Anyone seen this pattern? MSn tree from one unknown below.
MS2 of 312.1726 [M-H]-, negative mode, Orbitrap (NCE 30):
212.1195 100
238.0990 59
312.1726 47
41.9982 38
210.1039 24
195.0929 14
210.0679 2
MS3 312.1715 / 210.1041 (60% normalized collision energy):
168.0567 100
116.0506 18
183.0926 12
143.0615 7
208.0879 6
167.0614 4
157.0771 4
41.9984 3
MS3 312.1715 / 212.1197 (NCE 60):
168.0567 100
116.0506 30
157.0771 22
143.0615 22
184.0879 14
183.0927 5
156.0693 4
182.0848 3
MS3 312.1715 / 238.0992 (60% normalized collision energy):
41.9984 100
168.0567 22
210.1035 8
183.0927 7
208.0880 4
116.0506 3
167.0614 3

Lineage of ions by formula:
C18H22N3O2-, minus C5H10O2 gives C13H12N3-
C18H22N3O2-, minus C5H8O2 gives C13H14N3-
C18H22N3O2-, minus C4H10O gives C14H12N3O-
Which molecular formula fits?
C18H23N3O2
Proposed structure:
CC(C)(C)OC(=O)N1CCCC1c1ncc(-c2ccccc2)[nH]1
